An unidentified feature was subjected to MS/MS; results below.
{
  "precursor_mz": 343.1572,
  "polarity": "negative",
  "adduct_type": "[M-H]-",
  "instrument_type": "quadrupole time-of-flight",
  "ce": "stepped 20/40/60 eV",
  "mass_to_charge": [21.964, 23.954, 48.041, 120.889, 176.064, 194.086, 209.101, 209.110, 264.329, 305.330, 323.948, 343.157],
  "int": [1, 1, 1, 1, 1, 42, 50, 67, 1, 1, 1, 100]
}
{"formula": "C18H21FN4O2", "smiles": "Fc1ccc(N2CCN(C(=O)Nc3ccnc(C)c3)CC2)c(OC)c1", "name": "4-(4-fluoro-2-methoxyphenyl)-N-(2-methylpyridin-4-yl)piperazine-1-carboxamide"}
